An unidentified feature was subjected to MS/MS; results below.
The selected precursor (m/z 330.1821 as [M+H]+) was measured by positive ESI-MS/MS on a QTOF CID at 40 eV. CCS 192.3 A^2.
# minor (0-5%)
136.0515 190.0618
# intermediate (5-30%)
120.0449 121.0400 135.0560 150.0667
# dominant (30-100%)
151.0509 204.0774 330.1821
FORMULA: C18H23N3O3
SMILES: COc1cnccc1-c1noc(C2CC(O)(C3CCCCC3)C2)n1
